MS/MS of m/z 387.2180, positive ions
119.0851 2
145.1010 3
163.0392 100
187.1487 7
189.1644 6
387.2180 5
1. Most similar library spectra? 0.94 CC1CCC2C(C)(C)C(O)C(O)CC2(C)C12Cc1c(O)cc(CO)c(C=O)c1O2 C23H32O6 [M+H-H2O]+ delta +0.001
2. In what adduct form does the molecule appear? [M+H-H2O]+
3. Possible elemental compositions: C15H34ClFN4O5 (+2.8 ppm), C12H31F2N8O3P (-2.9 ppm), C23H32O6 (+3.5 ppm); 41 CHNOPSFCl formulas within 5 ppm
4. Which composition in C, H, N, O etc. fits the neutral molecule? C23H32O6
5. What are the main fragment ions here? 189.1644 C14H21+; 187.1487 C14H19+; 163.0392 C9H7O3+; 145.1010 C11H13+
6. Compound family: Lipids and lipid-like molecules > Fatty Acyls > Fatty acid esters
7. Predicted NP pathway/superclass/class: Terpenoids / Sesquiterpenoids / Drimane sesquiterpenoids
8. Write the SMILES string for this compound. CC=CC=CC=CC(=O)OC1C=C(CO)C(O)(C(=O)O)C2(C)CCCC(C)(C)C12
9. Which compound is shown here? Ustusoic acid A
10. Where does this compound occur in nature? Aspergillus ustus
11. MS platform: Orbitrap ID-X
12. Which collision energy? 45% (normalized)
